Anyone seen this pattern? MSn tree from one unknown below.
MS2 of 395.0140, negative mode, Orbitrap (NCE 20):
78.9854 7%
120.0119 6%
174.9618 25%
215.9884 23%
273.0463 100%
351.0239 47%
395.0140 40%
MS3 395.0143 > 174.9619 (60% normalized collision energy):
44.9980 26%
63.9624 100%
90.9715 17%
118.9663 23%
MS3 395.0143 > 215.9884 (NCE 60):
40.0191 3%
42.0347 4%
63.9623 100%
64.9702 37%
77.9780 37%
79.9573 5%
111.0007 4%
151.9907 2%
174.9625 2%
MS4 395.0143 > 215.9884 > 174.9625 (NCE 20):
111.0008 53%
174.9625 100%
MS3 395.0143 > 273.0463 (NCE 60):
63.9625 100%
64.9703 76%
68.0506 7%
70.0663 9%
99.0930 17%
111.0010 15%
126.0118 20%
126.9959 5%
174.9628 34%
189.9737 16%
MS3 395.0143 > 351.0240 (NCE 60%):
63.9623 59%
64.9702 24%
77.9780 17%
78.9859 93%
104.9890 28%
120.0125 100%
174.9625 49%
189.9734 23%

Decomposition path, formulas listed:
C13H16ClN2O6S2- -(C7H12N2O4S)-> C6H4ClO2S-
C13H16ClN2O6S2- -(C5H9NO4S)-> C8H7ClNO2S- -(C2H3N)-> C6H4ClO2S-
C13H16ClN2O6S2- -(C2H2O4S)-> C11H14ClN2O2S-
C13H16ClN2O6S2- -(CO2)-> C12H16ClN2O4S2-
adduct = [M-H]-
formula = C13H17ClN2O6S2
smiles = c1c(Cl)cc(S(=O)(=O)N2CCCN(S(C)(=O)=O)CC2)cc1C(=O)O
